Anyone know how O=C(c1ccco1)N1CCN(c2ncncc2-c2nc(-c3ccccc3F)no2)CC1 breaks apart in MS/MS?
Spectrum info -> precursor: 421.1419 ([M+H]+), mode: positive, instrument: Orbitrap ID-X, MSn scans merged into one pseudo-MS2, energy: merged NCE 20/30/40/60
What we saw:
(95.0126,1000);
(138.0548,237);
(146.0712,34);
(148.0504,34);
(164.0705,182);
(173.0822,171);
(174.0662,39);
(175.0614,35);
(189.0770,32);
(190.0848,20);
(217.0720,24);
(267.0877,52);
(285.0984,266);
(421.1419,575)
